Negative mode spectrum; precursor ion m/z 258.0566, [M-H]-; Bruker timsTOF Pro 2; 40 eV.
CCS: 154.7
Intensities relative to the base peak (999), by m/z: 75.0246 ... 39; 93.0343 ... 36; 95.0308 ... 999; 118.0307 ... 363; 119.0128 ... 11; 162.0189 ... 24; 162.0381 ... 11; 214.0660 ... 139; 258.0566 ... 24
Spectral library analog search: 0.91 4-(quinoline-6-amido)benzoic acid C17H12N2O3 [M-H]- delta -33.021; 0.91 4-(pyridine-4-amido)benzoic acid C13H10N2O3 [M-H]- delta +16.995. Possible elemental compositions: C14H10FNO3 (-2.3 ppm), C9H13N3O4S (+4.6 ppm), C9H14ClN5S (-7.6 ppm), C6H17N3O4S2 (-8.4 ppm); 30 CHNOPSFCl formulas within 10 ppm. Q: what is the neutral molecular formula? C14H10FNO3. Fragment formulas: 214.0660 C13H9FNO-, 95.0308 C6H4F-, 75.0246 C6H3-. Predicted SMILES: O=C(O)c1ccc(NC(=O)c2ccc(F)cc2)cc1. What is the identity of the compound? 4-(4-fluorobenzamido)benzoic acid.
